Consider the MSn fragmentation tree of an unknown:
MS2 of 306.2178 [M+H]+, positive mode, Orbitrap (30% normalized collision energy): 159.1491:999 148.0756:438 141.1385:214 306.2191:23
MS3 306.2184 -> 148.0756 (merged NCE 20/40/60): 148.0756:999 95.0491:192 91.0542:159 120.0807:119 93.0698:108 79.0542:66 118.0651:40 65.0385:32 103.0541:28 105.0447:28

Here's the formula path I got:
C17H28N3O2+ -(C8H18N2O)-> C9H10NO+
Empirical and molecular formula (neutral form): C17H27N3O2. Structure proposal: CC(C)(O)CN1CCN(C(=O)c2cc3c([nH]2)CCCC3)CC1.
